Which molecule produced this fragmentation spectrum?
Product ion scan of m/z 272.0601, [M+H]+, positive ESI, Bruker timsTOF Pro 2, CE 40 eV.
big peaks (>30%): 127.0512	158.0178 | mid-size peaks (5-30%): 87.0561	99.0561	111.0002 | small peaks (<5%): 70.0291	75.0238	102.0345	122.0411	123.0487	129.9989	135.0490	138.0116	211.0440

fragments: 158.0178 C7H6ClFN+; 127.0512 C5H7N2O2+; 99.0561 C4H7N2O+; 87.0561 C3H7N2O+
formula: C11H11ClFN3O2
name: 1-{2-[(4-chloro-2-fluorophenyl)amino]acetyl}imidazolidin-2-one
smiles: C(Nc1ccc(Cl)cc1F)C(=O)N1CCNC1=O
